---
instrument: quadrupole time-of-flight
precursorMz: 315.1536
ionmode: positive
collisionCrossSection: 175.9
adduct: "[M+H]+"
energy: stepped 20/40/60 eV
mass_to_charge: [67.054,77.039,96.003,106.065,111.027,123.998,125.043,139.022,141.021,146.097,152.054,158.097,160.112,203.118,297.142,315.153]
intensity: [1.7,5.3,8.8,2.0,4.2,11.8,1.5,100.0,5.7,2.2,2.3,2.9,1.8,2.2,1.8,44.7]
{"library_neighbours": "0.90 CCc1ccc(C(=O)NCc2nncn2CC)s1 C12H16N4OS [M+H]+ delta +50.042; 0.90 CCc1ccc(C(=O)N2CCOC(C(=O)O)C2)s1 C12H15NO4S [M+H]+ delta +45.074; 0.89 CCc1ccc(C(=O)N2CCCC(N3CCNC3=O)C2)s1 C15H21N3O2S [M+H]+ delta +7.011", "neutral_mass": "314.1453", "formula": "C18H22N2OS", "precursor_ion": "C18H23N2OS+", "diagnostic_ions": "77.039 = phenyl", "smiles": "CCc1ccc(C(=O)NCC2CCN(c3ccccc3)C2)s1"}
